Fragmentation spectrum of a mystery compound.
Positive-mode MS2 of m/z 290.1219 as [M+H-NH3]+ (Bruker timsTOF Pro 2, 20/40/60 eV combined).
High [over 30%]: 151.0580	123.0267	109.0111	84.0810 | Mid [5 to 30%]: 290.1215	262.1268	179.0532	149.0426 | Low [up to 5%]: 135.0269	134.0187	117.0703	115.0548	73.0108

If [M+H-NH3]+ is correct, the neutral compound is 290.1219 + 16.0193 = 306.1412 Da.
Mass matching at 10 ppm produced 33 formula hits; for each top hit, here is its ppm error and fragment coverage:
C13H23FN2O3S -0.6 ppm, 94%
C16H22N2O2S +3.2 ppm, 100%
C11H23ClN6S +6.0 ppm, 94%
C9H19FN8OS +8.2 ppm, 94%
Fragment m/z 262.1268 (C15H20NOS+) is derivable from C16H22N2O2S only; C11H23ClN6S lacks the atoms for it.
best_formula=C16H22N2O2S ppm_error=+3.2 rdbe=7
Sub-formulas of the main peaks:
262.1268 C15H20NOS+, loss of carbon monoxide (CO)
179.0532 C10H11OS+, loss of C6H9NO
151.0580 C9H11S+, loss of C7H9NO2
149.0426 C9H9S+, loss of C7H11NO2
123.0267 C7H7S+, loss of C9H13NO2
109.0111 C6H5S+, loss of C10H15NO2
84.0810 C5H10N+, loss of C11H10O2S; tetrahydropyridinium (piperidine type)
Substructure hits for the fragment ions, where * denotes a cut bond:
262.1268 *C1CCCCN1C(=O)C(C)CSc1ccccc1
179.0532 *C(=O)C(C)CSc1ccccc1
151.0580 *C(C)CSc1ccccc1
149.0426 *C(C)CSc1ccccc1
Verdict: CC(CSc1ccccc1)C(=O)N1CCCCC1C(N)=O (formula C16H22N2O2S).
